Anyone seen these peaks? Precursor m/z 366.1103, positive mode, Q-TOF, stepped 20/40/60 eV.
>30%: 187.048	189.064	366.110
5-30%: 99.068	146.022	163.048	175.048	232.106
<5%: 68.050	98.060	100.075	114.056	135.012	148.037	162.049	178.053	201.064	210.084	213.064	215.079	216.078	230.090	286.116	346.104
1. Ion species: [M+H]+
2. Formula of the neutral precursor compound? C14H18F3N3O3S
3. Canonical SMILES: CC(C(=O)N1CCN(c2ccc(C(F)(F)F)cn2)CC1)S(C)(=O)=O
